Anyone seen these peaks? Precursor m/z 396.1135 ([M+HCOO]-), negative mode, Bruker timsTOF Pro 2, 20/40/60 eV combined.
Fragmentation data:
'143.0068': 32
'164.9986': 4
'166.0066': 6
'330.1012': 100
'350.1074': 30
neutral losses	CH2O2 (formic acid from the adduct) to 350.1074
formula	C17H19ClFN3O2
smiles	Cc1nn(C)cc1C1OCCC1NC(=O)Cc1cccc(Cl)c1F
